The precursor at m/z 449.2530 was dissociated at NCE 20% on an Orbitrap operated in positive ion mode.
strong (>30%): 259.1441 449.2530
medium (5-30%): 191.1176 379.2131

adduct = [M+H]+
formula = C26H32N4O3
precursor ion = C26H33N4O3+
name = 2-METHYL-N-(3-{4-[4-(3-METHYLPHENYL)PIPERAZINE-1-CARBONYL]-2-OXOPYRROLIDIN-1-YL}PHENYL)PROPANAMIDE
smiles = Cc1cccc(N2CCN(C(=O)C3CC(=O)N(c4cccc(NC(=O)C(C)C)c4)C3)CC2)c1
